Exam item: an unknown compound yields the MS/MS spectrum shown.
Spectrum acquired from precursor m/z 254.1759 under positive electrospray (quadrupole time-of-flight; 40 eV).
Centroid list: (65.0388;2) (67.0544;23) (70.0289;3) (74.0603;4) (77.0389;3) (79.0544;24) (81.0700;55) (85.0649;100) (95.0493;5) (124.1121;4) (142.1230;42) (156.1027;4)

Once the [M+H]+ adduct is accounted for, M = 254.1759 - 1.0073 = 253.1686 Da.
Formula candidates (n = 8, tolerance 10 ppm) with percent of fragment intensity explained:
C7H23N7OS +0.6 ppm, 55%
C14H23NO3 +3.3 ppm, 100%
C12H20FN5 -6.5 ppm, 99%
C8H24N5O2P +7.4 ppm, 54%
Product-ion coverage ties C14H23NO3 with C12H20FN5; formula assigned as C14H23NO3 (+3.3 ppm, RDBE 4).
Main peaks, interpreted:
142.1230 C8H16NO+, loss of C6H8O2
85.0649 C5H9O+, loss of C9H15NO2
81.0700 C6H9+, loss of C8H15NO3
79.0544 C6H7+, loss of C8H17NO3
67.0544 C5H7+, loss of C9H17NO3
We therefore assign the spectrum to CC1CCC(C(=O)N2CCOC3(CCCC3)C2)O1, a compound of formula C14H23NO3.
